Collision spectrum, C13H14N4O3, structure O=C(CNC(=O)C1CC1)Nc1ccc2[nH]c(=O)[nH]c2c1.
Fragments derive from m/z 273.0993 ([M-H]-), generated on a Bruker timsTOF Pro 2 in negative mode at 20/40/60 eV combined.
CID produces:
S (> 30 %): 148.052 [C7H6N3O-]; 273.100 [C13H13N4O3-]
M (5–30 %): 124.041 [C6H6NO2-]; 147.043
W (≤ 5 %): 120.059
